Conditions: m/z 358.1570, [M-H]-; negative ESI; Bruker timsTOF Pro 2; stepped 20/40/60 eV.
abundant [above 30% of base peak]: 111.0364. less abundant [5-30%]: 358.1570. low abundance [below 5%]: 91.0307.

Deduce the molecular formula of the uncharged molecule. C19H22FN3O3. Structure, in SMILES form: COc1cccc(CNC(=O)Nc2ccncc2F)c1OC1CCCC1. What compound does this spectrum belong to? 3-{[2-(cyclopentyloxy)-3-methoxyphenyl]methyl}-1-(3-fluoropyridin-4-yl)urea.
